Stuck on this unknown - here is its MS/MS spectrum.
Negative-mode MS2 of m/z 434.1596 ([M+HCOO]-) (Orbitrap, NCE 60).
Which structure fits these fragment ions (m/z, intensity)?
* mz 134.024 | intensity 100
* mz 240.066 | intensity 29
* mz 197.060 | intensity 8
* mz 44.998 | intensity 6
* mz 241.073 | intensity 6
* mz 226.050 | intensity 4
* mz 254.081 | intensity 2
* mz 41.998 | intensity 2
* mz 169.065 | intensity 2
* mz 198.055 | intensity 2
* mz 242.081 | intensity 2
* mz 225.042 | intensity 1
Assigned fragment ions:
240.066 C14H10NO3-, 226.050 C13H8NO3-, 197.060 C13H9O2-, 134.024 C7H4NO2-
Any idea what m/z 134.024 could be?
C7H4NO2-
List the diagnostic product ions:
41.998 = cyanate
What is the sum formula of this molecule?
C24H23NO4
Propose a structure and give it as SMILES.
N(C(=O)c1cccc(OC)c1)c1cccc(OC(CC)C(=O)c2ccccc2)c1
